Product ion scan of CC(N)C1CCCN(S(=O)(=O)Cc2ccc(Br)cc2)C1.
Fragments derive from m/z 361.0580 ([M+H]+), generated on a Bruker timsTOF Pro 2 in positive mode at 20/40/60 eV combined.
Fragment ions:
peaks = [(89.0396,4,"C7H5+"),(90.0474,8,"C7H6+"),(114.0385,3,"C5H8NS+"),(157.0804,6,"C7H13N2S+"),(158.0641,2,"C7H12NOS+"),(168.9655,100,"C7H6Br+"),(212.0082,4),(280.0706,11),(297.0967,7),(361.0591,24,"C14H22BrN2O2S+")]
Ion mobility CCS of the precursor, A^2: 176.6
